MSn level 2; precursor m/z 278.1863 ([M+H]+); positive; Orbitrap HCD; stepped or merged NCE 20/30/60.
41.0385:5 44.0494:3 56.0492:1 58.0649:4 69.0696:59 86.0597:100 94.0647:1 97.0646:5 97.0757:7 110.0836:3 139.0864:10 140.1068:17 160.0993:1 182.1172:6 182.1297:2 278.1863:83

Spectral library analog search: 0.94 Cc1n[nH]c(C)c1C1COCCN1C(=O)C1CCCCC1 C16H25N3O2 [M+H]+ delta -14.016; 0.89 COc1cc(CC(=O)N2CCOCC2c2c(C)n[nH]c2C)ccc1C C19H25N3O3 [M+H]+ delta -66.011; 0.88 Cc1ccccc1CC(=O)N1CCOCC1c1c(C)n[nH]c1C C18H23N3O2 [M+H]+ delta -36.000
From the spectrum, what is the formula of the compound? C15H23N3O2
Assigned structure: Cc1n[nH]c(C)c1C1COCCN1C(=O)C1CCCC1
